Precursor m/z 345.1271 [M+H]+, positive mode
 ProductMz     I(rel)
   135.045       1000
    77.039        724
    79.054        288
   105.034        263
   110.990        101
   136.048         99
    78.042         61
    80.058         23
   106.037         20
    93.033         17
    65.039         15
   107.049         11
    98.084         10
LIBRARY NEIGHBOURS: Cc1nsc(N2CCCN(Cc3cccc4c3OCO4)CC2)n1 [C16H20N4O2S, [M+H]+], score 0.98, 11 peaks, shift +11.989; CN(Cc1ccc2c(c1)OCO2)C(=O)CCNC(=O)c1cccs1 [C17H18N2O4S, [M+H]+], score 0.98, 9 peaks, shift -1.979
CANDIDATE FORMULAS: C26H16O (-0.8 ppm), C18H20N2O3S (+1.0 ppm), C16H22FO5P (+2.7 ppm), C10H24N4O5S2 (+2.9 ppm), C15H19ClF2N4O (-5.0 ppm); 80 CHNOPSFCl formulas within 10 ppm
FORMULA: C18H20N2O3S
FRAGMENTS: 135.045 C8H7O2+; 110.990 C5H3OS+; 105.034 C7H5O+; 79.054 C6H7+; 77.039 C6H5+
DIAGNOSTIC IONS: 77.039 = phenyl
SMILES: O=C(c1cccs1)N1CCCN(Cc2cccc3c2OCO3)CC1
INSTRUMENT: Bruker timsTOF Pro 2
COLLISION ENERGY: 60 eV
CCS: 173.5
